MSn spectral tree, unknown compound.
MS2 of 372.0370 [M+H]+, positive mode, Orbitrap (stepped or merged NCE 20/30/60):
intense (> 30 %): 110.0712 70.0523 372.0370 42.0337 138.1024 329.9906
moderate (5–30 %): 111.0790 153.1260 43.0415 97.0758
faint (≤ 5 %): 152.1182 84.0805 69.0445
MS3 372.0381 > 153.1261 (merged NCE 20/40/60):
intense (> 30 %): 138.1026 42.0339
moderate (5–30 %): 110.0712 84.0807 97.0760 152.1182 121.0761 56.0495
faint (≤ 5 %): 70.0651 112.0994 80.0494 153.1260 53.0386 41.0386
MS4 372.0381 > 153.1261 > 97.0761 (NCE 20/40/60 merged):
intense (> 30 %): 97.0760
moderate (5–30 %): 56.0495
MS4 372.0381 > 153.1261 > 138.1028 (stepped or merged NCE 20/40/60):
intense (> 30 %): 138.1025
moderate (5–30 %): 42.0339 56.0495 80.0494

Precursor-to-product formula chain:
C14H19BrN3O2S+ -(C6H4BrO2S)-> C8H15N3+ -(C3H6N)-> C5H9N2+
C14H19BrN3O2S+ -(C6H4BrO2S)-> C8H15N3+ -(CH3)-> C7H12N3+
1. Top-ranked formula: C14H18BrN3O2S
2. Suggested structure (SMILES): Cc1nn(C(C)C)c(C)c1NS(=O)(=O)c1ccc(Br)cc1
